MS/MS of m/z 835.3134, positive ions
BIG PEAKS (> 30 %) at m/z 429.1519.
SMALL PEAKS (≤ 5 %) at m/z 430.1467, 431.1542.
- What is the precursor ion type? [2M+Na]+
- What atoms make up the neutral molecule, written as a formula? C20H21F3N4O2
- Instrument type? Bruker timsTOF Pro 2
- Collision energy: 40 eV
- CCS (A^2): 269.5
